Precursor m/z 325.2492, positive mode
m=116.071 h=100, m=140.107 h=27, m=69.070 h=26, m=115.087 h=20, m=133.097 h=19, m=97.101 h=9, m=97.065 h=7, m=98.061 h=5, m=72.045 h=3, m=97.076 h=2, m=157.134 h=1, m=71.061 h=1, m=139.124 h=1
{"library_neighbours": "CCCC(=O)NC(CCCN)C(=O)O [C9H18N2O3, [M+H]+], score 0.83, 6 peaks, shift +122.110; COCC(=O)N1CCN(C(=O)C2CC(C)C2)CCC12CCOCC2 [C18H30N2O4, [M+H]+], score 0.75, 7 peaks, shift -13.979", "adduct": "[M+H]+", "candidate_formulas": "C18H32N2O3 (+1.9 ppm), C18H35ClF2 (+7.4 ppm), C13H30F2N6O (-9.2 ppm); 12 CHNOPSFCl formulas within 10 ppm", "formula": "C18H32N2O3", "fragments": "140.107 C8H14NO+, 116.071 C5H10NO2+, 69.070 C5H9+", "smiles": "CC1CCCC(OC(C)C(=O)NCCNC(=O)C2CCCC2)C1", "name": "N-[2-(cyclopentylformamido)ethyl]-2-[(3-methylcyclohexyl)oxy]propanamide", "instrument": "Bruker timsTOF Pro 2", "collision_energy": "40 eV", "ccs": "192.9"}
